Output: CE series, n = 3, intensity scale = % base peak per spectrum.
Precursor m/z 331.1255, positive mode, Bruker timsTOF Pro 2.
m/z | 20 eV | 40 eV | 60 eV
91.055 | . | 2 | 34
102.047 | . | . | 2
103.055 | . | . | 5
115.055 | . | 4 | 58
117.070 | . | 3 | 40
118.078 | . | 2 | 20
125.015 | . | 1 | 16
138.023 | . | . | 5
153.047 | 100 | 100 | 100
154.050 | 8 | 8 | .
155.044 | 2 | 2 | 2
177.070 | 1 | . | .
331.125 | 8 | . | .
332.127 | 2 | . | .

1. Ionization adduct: [M+H]+
2. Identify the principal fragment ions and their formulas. 153.047 C9H10Cl+; 125.015 C7H6Cl+; 118.078 C9H10+; 117.070 C9H9+; 115.055 C9H7+; 91.055 C7H7+
3. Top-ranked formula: C15H23ClN2O2S
4. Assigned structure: CCNS(=O)(=O)C1CCN(Cc2c(C)cc(Cl)cc2C)C1
